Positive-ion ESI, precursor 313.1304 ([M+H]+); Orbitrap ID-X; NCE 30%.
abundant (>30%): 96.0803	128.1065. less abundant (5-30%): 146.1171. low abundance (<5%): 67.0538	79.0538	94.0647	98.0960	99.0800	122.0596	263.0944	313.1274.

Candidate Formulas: C13H23ClF2N2S (-2.3 ppm), C16H16N4O3 (+2.8 ppm), C15H21ClN2O3 (-3.0 ppm), C8H17F5N4O3 (+3.3 ppm); 19 CHNOPSFCl formulas within 5 ppm
Formula: C15H21ClN2O3
Fragments: 146.1171 C7H16NO2+, 128.1065 C7H14NO+, 96.0803 C6H10N+
Smiles: COCC1(O)CCN(C(=O)Nc2ccc(Cl)cc2C)CC1
